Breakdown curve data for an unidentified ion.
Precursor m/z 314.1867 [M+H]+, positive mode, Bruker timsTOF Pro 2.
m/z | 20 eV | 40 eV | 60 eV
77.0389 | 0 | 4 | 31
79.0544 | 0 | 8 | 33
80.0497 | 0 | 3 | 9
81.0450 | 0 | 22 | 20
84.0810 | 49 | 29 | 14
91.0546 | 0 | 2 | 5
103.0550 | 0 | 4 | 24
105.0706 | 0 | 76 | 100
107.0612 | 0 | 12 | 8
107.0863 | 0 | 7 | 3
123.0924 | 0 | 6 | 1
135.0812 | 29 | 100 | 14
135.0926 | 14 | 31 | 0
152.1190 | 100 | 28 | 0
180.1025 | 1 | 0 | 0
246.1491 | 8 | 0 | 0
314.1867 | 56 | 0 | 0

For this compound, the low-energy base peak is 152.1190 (C8H14N3+) and the high-energy base peak is 105.0706 (C8H9+).
Q: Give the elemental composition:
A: C18H23N3O2
Q: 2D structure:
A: COc1ccc(C)cc1CC(=O)N1CCCCC1c1cn[nH]c1
